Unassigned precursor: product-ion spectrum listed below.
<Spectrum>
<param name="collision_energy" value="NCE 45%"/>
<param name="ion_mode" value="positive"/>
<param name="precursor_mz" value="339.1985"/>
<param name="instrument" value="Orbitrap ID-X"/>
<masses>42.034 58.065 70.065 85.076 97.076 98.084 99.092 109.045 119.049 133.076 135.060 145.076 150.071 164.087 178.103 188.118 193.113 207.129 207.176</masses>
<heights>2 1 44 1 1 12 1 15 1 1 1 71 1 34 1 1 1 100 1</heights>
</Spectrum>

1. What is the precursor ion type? [M+H]+
2. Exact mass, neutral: 338.1907
3. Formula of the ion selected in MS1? C20H24FN4+
4. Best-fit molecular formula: C20H23FN4
5. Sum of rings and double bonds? 11
6. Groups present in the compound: tertiary amine, benzene ring, piperazine, imidazole, aryl fluoride
7. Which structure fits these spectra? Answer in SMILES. Cn1c(CN2CCN(Cc3cccc(F)c3)CC2)nc2ccccc21
